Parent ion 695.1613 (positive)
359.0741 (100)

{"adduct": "[2M+Na]+", "formula": "C14H16ClF3N2O2", "rdbe": "6", "instrument": "Bruker timsTOF Pro 2", "collision_energy": "40 eV", "ccs": "239.2"}
